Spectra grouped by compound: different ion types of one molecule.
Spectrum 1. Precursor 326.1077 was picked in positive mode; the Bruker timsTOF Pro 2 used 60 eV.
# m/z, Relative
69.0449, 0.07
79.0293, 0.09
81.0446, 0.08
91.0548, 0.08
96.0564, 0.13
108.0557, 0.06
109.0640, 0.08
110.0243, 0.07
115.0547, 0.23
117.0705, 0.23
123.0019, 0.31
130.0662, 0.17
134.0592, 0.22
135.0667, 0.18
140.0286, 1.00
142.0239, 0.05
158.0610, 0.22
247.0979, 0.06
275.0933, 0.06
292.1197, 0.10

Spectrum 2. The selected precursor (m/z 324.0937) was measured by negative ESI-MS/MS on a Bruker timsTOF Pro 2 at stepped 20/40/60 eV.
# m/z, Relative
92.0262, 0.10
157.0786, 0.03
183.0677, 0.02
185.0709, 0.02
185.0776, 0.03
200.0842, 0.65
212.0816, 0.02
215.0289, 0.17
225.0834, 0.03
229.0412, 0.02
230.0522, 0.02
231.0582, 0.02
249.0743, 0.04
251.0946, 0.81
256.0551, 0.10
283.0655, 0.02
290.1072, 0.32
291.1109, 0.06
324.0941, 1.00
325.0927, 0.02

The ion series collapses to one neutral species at 325.1004 from 326.1077 as [M+H]+, 325.1010 from 324.0937 as [M-H]-.
Top-ranked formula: C16H15N5OS
Q: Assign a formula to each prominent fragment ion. from the [M-H]- precursor, 215.0289 C11H7N2OS-, 92.0262 C4H2N3-
Please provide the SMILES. c1(C)c(-c2ccccc2)[nH]c(SCc2nccc(N)n2)nc1=O
